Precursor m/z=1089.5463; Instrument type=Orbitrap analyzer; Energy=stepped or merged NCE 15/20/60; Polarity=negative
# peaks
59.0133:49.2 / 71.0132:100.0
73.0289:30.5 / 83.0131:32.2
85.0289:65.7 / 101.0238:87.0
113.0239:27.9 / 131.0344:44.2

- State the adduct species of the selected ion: [M+HCOO]-
- What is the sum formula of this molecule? C52H84O21
- Give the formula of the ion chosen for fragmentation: C53H85O23-
- Product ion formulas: 131.0344 C5H7O4-; 101.0238 C4H5O3-; 85.0289 C4H5O2-; 71.0132 C3H3O2-; 59.0133 C2H3O2-
- Structure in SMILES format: C1(O)C(O)COC(OC2C(OC3C(O)COC(OC4CCC5(C)C(CCC6(C)C5CCC5C7C(C)(O)CC(C=C(C)C)OC78CC56CO8)C4(C)C)C3OC3OC(C)C(O)C(O)C3O)OC(CO)C(O)C2O)C1O
- Putative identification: Jujuboside B
- Family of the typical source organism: Rhamnaceae
